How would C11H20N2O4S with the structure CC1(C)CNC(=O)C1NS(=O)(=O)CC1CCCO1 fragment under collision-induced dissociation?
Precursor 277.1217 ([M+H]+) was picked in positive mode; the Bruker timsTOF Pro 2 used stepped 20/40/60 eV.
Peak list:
DOMINANT [> 30 %]: 129.103 [C6H13N2O+]; 149.027 [C5H9O3S+]; 277.123 [C11H21N2O4S+]
INTERMEDIATE [5–30 %]: 67.055 [C5H7+]; 72.082 [C4H10N+]; 85.066 [C5H9O+]; 101.108 [C5H13N2+]; 127.087 [C6H11N2O+]; 175.054 [C6H11N2O2S+]; 220.101 [C9H18NO3S+]
MINOR [≤ 5 %]: 71.050 [C4H7O+]; 111.092 [C6H11N2+]; 156.139; 249.128 [C10H21N2O3S+]; 259.112 [C11H19N2O3S+]
